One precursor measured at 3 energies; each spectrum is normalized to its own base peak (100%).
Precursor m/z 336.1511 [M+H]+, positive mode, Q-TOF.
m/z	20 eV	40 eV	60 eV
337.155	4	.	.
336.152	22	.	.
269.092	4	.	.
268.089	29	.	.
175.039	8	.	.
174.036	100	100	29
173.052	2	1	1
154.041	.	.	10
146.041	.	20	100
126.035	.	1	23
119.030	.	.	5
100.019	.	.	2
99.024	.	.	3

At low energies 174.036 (C10H5FNO+) dominates the spectrum; 146.041 (C9H5FN+) does so at high energies.
Fragments	268.089 C15H11FN3O+; 174.036 C10H5FNO+; 146.041 C9H5FN+
Formula	C20H18FN3O
Smiles	O=C(c1cc(F)cc2cccnc12)N(c1ccccn1)C1CCCC1
